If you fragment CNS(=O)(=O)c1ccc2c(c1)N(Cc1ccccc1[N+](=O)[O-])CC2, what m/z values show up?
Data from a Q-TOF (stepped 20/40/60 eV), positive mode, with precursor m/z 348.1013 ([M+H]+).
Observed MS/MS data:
Strong [> 30 %]: 348.102 [C16H18N3O4S+],212.062 [C9H12N2O2S+],136.040 [C7H6NO2+],118.066 [C8H8N+]
Medium [5–30 %]: 253.098 [C15H13N2O2+],236.094,235.087 [C15H11N2O+],147.093 [C9H11N2+],117.058 [C8H7N+],78.047 [C6H6+]
Collision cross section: 175.5
